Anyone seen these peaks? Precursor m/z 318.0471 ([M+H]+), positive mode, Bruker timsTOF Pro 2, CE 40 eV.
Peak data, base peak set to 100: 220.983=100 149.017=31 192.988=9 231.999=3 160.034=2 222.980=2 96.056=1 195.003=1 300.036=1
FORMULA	C15H12ClN3OS
SMILES	c1cc(-c2ccc(Cl)cc2)sc1C(=O)Nc1cnn(C)c1
